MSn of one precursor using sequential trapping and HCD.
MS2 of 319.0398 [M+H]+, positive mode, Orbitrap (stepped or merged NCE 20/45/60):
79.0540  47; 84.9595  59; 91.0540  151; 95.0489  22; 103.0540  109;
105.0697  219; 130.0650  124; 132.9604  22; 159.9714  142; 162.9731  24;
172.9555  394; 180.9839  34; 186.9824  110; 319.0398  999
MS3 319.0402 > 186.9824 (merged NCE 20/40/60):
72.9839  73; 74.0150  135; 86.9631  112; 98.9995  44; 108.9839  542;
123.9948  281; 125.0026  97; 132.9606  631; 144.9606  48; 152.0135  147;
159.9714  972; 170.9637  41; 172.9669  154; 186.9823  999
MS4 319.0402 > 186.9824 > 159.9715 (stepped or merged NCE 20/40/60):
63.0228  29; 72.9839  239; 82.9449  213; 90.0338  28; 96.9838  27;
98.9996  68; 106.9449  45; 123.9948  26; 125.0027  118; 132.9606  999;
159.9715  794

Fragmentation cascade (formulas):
C16H13Cl2N2O+ -(C9H8O)-> C7H5Cl2N2+ -(CHN)-> C6H4Cl2N+
Formula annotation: C16H12Cl2N2O. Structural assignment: Clc1ccc(-c2nnc(CCc3ccccc3)o2)c(Cl)c1. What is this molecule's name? 2-(2,4-dichlorophenyl)-5-(2-phenylethyl)-1,3,4-oxadiazole.
